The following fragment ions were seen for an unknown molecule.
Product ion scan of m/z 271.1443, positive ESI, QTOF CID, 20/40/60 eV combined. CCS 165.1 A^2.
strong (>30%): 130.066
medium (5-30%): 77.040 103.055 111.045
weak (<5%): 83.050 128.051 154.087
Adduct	[M+H]+
Formula	C16H18N2O2
Smiles	C1OCC2C1C2C(=O)N(C)Cc1ccc2cc[nH]c2c1
